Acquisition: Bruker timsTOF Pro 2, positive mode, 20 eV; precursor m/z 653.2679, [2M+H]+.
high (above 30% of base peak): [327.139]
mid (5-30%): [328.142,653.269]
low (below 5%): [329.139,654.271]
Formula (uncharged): C15H22N2O4S.
